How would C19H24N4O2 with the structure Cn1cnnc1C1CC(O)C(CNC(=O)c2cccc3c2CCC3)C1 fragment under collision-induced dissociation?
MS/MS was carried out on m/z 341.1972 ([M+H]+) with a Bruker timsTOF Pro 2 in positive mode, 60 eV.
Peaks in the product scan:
{"mz_values": [84.0564, 91.0548, 115.0551, 117.0709, 145.0662, 147.0803, 162.1041],
 "intensity_values": [3, 30, 80, 100, 42, 3, 3]}
